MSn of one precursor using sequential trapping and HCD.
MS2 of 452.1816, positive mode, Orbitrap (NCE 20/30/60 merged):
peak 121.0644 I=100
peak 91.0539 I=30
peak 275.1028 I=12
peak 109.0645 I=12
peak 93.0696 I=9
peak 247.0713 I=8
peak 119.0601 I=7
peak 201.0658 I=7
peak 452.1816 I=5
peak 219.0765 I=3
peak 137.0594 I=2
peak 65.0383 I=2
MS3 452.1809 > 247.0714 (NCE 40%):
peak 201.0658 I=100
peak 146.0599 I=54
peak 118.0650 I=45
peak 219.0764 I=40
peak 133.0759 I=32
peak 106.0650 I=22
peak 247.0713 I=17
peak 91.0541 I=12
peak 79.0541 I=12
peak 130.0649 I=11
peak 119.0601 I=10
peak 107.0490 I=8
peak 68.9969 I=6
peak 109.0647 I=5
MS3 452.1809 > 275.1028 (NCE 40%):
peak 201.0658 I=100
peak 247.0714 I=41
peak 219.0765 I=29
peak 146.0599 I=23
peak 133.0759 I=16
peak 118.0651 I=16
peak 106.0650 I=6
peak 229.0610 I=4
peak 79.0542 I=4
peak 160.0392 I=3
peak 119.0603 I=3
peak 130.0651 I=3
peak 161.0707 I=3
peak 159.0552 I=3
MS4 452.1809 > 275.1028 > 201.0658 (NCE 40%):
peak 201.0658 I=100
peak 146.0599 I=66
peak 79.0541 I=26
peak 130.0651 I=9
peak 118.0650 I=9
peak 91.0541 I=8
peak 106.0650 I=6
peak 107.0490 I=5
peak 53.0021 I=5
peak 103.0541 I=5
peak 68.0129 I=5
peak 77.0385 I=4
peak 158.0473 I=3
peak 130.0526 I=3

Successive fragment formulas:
C24H26N3O6+ -(C12H15NO2)-> C12H11N2O4+
C24H26N3O6+ -(C10H11NO2)-> C14H15N2O4+ -(C3H6O2)-> C11H9N2O2+
{"adduct": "[M+H]+", "formula": "C24H25N3O6", "smiles": "CCOC(=O)c1nn(-c2ccc(C)cc2)c(=O)cc1OCC(=O)NCc1ccccc1OC"}
